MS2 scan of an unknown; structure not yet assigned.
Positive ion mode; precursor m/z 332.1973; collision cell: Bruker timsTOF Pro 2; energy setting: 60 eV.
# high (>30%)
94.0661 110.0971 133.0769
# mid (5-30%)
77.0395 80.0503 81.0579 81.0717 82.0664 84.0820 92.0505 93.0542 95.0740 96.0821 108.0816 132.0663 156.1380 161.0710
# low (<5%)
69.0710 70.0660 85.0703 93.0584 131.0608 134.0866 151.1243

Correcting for [M+H]+, the parent compound comes out at 332.1973 - 1.0073 = 331.1900 Da.
We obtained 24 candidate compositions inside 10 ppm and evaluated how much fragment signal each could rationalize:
C18H25N3O3 +1.3 ppm, 99%
C12H26N7O2P +4.4 ppm, 99%
C11H22FN9O2 +6.0 ppm, 99%
Fragment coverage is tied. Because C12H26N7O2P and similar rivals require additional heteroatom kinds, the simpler C18H25N3O3 is chosen (+1.3 ppm; RDBE 8).
Major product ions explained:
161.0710 C9H9N2O+, loss of C9H17NO2
156.1380 C9H18NO+, loss of C9H8N2O2
133.0769 C8H9N2+, loss of C10H17NO3
110.0971 C7H12N+, loss of C11H14N2O3
108.0816 C7H10N+, loss of C11H16N2O3
95.0740 C6H9N+, loss of C12H17N2O3
94.0661 C6H8N+, loss of C12H18N2O3
82.0664 C5H8N+, loss of C13H18N2O3
81.0717 C6H9+, loss of C12H17N3O3
Structural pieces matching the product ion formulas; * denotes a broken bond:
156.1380 *CN1CCCC(COCC)C1
110.0971 *CC1CCCN(C*)C1
108.0816 *CC1CCCN(C*)C1
82.0664 *C1CCCN(*)C1
What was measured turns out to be CCOCC1CCCN(CC(=O)N2CC(=O)Nc3ccccc32)C1, i.e. C18H25N3O3.
Stereochemistry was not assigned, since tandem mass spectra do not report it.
